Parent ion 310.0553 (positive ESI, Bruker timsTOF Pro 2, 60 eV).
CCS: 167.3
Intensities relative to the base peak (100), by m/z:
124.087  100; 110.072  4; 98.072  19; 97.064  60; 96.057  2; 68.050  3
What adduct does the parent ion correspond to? [M+H]+
Exact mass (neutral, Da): 309.0477
Parent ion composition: C13H17BrN3O+
Propose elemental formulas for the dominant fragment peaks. 124.087 C6H10N3+, 110.072 C5H8N3+, 98.072 C4H8N3+
Composition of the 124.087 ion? C6H10N3+
Mass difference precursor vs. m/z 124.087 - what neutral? C7H7BrO
Top-ranked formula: C13H16BrN3O
Ring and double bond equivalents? 7
Which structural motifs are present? benzene ring; aryl bromide
Top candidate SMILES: c1c(Br)ccc(OCc2nnc(C)n2CC)c1C
